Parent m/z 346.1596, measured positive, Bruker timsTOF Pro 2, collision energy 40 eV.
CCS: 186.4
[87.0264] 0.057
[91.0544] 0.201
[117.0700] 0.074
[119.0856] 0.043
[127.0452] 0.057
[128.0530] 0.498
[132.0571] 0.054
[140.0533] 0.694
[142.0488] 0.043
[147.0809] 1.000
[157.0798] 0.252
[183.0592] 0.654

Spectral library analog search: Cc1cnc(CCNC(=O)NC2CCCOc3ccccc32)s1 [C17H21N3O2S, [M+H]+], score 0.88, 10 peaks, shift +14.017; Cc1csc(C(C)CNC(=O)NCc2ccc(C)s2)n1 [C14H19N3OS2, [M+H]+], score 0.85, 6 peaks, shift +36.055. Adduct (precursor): [M+H]+. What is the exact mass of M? 345.1511. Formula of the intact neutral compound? C18H23N3O2S. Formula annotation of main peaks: 183.0592 C8H11N2OS+; 157.0798 C7H13N2S+; 147.0809 C10H11O+; 140.0533 C7H10NS+; 128.0530 C6H10NS+; 127.0452 C6H9NS+; 117.0700 C9H9+; 91.0544 C7H7+. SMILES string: COc1cccc2c1CCC2NC(=O)NCCc1nc(C)c(C)s1.
